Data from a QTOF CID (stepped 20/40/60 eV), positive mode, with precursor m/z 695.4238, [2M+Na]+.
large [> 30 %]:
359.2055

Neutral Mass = 336.2161
Formula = C17H28N4O3
Fragments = 359.2055 C17H28N4NaO3+
